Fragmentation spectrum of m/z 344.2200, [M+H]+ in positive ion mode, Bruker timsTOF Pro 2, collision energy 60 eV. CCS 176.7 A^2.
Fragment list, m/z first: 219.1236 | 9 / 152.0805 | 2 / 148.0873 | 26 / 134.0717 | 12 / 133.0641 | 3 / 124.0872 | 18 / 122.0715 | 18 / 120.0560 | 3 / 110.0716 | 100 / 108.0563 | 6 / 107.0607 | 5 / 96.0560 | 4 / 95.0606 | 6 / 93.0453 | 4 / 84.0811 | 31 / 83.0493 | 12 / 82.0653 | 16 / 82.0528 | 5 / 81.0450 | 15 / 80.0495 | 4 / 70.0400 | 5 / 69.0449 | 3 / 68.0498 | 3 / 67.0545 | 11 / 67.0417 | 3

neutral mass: 343.2121
precursor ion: C17H26N7O+
fragments: 148.0873 C8H10N3+, 124.0872 C6H10N3+, 122.0715 C6H8N3+, 110.0716 C5H8N3+, 84.0811 C5H10N+
diagnostic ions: 84.0811 = tetrahydropyridinium (piperidine type)
formula: C17H25N7O
rdbe: 9
groups: amide, aniline nitrogen, piperidine
smiles: CC(C)C(C(=O)N1CCC(N(C)c2cccnn2)CC1)n1cncn1
